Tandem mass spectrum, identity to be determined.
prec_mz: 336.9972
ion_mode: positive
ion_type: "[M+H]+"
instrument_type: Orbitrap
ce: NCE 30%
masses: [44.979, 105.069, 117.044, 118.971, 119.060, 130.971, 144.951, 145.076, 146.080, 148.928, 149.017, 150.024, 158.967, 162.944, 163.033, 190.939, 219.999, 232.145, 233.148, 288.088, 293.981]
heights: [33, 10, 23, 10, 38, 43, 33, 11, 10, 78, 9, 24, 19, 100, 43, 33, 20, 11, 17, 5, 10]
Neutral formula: C13H9ClN4OS2. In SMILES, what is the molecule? O=C(CSc1nnnn1-c1ccccc1)c1ccc(Cl)s1.
